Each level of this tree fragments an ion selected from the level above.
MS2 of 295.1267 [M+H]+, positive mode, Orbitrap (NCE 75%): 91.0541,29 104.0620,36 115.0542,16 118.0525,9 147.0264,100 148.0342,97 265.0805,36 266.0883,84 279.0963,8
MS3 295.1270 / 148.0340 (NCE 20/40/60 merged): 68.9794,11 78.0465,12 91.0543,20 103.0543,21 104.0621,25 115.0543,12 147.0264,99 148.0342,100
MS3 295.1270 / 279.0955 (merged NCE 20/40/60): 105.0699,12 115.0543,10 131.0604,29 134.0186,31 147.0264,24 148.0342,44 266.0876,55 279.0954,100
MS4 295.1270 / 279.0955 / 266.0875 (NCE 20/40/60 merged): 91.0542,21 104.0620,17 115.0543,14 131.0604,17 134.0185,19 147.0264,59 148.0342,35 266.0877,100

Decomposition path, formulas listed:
C18H19N2S+, minus CH4 gives C17H15N2S+, minus CH gives C16H14N2S+
- Molecular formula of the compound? C18H18N2S
- Structure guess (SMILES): c1(CCC)cc(-c2nc(-c3ccc(C)cc3)cs2)ccn1
- Name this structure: Fatostatin
